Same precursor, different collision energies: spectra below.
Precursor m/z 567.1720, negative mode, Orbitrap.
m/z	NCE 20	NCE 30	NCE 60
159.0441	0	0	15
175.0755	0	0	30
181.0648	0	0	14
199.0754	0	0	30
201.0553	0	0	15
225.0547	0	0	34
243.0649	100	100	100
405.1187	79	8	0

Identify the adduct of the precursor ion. [M-H]-. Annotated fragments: 405.1187 C20H21O9-, 225.0547 C14H9O3-, 201.0553 C12H9O3-, 199.0754 C13H11O2-, 181.0648 C13H9O-, 159.0441 C10H7O2-. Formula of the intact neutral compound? C26H32O14. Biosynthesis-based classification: Shikimates and Phenylpropanoids; Stilbenoids. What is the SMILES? OCC1OC(Oc2cc(O)cc(C=Cc3ccc(OC4OC(CO)C(O)C(O)C4O)cc3O)c2)C(O)C(O)C1O. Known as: Mulberroside A. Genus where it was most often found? Morus.
